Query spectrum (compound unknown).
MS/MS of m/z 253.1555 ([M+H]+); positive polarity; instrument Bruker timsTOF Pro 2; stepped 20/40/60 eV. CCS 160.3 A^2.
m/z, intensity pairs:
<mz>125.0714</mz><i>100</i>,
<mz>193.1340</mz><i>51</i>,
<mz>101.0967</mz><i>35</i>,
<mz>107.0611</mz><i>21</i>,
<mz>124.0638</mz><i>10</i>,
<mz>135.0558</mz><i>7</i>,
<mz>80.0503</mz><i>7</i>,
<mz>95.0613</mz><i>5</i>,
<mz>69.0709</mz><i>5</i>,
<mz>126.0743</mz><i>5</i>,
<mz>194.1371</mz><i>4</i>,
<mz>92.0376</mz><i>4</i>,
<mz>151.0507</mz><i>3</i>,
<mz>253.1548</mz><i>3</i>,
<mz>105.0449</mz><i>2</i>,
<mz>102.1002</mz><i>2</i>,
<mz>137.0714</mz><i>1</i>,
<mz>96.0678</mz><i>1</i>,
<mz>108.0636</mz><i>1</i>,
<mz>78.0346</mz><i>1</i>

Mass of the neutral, [M+H]+ basis: 253.1555 - 1.0073 = 252.1482 Da
There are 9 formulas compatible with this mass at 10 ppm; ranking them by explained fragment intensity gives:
C13H20N2O3 +3.3 ppm, 95%
C7H21N6O2P +7.4 ppm, 40%
C8H21ClN6O +6.7 ppm, 39%
C11H17FN6 -6.5 ppm, 36%
C13H20N2O3 was retained as the molecular formula: +3.3 ppm, RDBE 5, best fragment agreement.
How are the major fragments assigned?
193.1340 C11H17N2O+, loss of C2H4O2
135.0558 C7H7N2O+, loss of C6H14O2
125.0714 C6H9N2O+, loss of C7H12O2
124.0638 C6H8N2O+, loss of C7H13O2
107.0611 C6H7N2+, loss of C7H14O3
101.0967 C6H13O+, loss of C7H8N2O2
80.0503 C5H6N+, loss of C8H15NO3
Fragment-to-structure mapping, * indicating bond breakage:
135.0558 *C(=O)Nc1ccc(C)nc1*
125.0714 *Nc1ccc(C)nc1O
124.0638 *Nc1ccc(C)nc1O
107.0611 *Nc1ccc(C)nc1*
Match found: C13H20N2O3 / CCC(C)C(OC)C(=O)Nc1ccc(C)nc1O
FYI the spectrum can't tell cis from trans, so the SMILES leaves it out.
